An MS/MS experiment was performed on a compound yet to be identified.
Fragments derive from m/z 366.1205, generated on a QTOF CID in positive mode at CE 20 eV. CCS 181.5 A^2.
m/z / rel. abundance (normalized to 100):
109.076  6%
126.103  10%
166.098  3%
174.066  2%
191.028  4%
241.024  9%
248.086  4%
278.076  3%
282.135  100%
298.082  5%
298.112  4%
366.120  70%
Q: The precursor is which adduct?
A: [M+H]+
Q: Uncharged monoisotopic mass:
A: 365.1122
Q: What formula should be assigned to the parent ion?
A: C16H18F2N5OS+
Q: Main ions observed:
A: 298.112 C15H16N5S+, 298.082 C13H14F2N3OS+, 282.135 C15H16N5O+, 248.086 C12H14N3OS+, 241.024 C10H7F2N2OS+, 191.028 C9H7N2OS+, 126.103 C6H12N3+, 109.076 C6H9N2+
Q: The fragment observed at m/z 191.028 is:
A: C9H7N2OS+
Q: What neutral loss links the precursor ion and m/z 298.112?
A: CH2F2O
Q: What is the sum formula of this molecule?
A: C16H17F2N5OS
Q: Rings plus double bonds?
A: 10
Q: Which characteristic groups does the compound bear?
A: amide, thioether, benzene ring, imidazole, pyrazole
Q: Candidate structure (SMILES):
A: CC(Cn1cccn1)NC(=O)Cn1c(SC(F)F)nc2ccccc21
